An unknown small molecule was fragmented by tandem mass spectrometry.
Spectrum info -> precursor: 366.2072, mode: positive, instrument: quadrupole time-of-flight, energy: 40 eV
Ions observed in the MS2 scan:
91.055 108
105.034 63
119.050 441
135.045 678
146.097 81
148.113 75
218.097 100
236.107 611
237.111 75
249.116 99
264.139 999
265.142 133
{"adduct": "[M+H]+", "formula": "C23H27NO3", "smiles": "Cc1ccc2c(c1)N(C(=O)c1ccccc1COC1CCOCC1)CCC2"}
